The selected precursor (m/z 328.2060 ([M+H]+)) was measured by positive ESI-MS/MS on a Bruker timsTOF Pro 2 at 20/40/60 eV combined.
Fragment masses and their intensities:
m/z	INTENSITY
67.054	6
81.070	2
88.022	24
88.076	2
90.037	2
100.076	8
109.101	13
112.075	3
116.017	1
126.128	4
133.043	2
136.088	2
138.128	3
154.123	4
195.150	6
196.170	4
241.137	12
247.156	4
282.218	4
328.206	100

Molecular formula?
C16H29N3O2S
Which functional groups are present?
amide, secondary amine, tertiary amine, thioether, morpholine
Name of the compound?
N-({1-[(morpholin-4-yl)methyl]cyclohexyl}methyl)-1,3-thiazolidine-4-carboxamide
Enter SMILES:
O=C(NCC1(CN2CCOCC2)CCCCC1)C1CSCN1
